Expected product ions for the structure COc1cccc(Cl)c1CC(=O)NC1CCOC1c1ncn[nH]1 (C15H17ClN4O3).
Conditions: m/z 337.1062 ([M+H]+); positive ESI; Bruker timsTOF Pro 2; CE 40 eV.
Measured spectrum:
big peaks, > 30 %: 125.016	137.083	155.027	155.094. mid-size peaks, 5–30 %: 110.072	125.083	127.032	138.067. small peaks, ≤ 5 %: 84.056	86.060	91.054	100.051	119.049	127.062.
CCS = 168.4
